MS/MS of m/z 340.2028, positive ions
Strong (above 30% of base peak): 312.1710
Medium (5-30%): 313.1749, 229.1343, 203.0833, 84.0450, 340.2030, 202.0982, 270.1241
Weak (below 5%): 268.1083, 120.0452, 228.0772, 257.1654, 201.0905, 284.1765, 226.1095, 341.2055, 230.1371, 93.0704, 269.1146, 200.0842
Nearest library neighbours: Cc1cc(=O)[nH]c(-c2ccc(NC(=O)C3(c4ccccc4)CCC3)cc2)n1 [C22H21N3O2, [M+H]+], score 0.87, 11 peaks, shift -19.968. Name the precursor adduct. [M+H]+. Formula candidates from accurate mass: C15H28F3N3S (-0.2 ppm), C20H25N3O2 (+2.5 ppm), C10H26FN9OS (-2.9 ppm), C15H26ClN7 (+5.0 ppm), C13H22FN9O (+7.0 ppm); 29 CHNOPSFCl formulas within 10 ppm. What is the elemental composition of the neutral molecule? C20H25N3O2. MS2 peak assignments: 312.1710 C18H22N3O2+; 270.1241 C15H16N3O2+; 268.1083 C15H14N3O2+; 202.0982 C11H12N3O+; 120.0452 C7H6NO+. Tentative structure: C(C(C)C)C1(C(=O)Nc2ccc(-c3nc(C)cc(=O)[nH]3)cc2)CCC1. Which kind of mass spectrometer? Bruker timsTOF Pro 2. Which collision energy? 40 eV. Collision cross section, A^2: 195.6.
